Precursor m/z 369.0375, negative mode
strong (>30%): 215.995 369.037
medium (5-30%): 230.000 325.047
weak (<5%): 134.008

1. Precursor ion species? [M-H]-
2. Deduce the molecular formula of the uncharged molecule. C18H14N2O3S2
3. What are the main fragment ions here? 325.047 C17H13N2OS2-; 215.995 C11H6NS2-; 134.008 C7H4NS-
4. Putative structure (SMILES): O=C(O)C1C2CN(C(=O)c3ccc(-c4nc5ccccc5s4)s3)CC21
5. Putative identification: (1R,5S,6R)-3-[5-(1,3-benzothiazol-2-yl)thiophene-2-carbonyl]-3-azabicyclo[3.1.0]hexane-6-carboxylic acid
6. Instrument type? Bruker timsTOF Pro 2
7. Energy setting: 20/40/60 eV combined
8. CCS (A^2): 202.5
